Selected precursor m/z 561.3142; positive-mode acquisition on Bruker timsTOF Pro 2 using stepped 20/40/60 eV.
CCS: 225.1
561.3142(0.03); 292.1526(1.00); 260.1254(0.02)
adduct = [2M+Na]+
formula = C14H23NO4
smiles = COC1(CC(=O)N2CCCC(C)(C(=O)O)C2)CCC1
